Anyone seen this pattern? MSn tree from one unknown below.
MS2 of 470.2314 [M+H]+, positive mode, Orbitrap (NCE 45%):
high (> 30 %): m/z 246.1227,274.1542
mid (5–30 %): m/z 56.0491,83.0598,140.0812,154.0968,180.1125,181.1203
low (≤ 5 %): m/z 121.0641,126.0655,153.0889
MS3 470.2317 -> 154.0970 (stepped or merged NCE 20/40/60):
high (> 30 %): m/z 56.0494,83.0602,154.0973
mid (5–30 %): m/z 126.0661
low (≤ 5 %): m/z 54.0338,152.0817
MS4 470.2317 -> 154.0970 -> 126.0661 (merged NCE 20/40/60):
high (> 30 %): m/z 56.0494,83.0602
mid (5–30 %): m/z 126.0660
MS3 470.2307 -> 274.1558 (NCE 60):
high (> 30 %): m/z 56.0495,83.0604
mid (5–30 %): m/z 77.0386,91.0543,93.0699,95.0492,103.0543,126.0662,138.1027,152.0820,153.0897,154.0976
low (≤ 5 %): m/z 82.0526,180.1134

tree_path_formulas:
C25H33ClN5O2+ -(C18H21ClN2O)-> C7H12N3O+ -(C2H4)-> C5H8N3O+
C25H33ClN5O2+ -(C10H13ClN2)-> C15H20N3O2+
Chemical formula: C25H32ClN5O2. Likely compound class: Piperazines. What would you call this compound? nefazodone. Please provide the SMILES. CCc1nn(CCCN2CCN(c3cccc(Cl)c3)CC2)c(=O)n1CCOc1ccccc1.
